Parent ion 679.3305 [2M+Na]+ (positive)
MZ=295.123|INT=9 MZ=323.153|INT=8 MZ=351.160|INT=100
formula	C18H21FN4O
fragments	351.160 C18H21FN4NaO+
smiles	O=C(Cn1cc(C2CC2)nn1)N(CCc1cccc(F)c1)C1CC1
name	N-cyclopropyl-2-(4-cyclopropyl-1H-1,2,3-triazol-1-yl)-N-[2-(3-fluorophenyl)ethyl]acetamide
instrument	Bruker timsTOF Pro 2
collision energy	stepped 20/40/60 eV
ccs	252.4
